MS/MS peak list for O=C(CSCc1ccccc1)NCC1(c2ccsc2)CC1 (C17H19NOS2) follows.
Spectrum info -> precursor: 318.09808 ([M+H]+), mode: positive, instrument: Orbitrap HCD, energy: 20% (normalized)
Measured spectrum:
+++ (30-100%): m/z 91.05389,154.06834
++ (5-30%): m/z 137.04181,227.08937,182.06358,143.08539,318.09839,244.11591
+ (0-5%): m/z 97.01037,149.04181,92.01611,102.00047,300.08875,130.03195
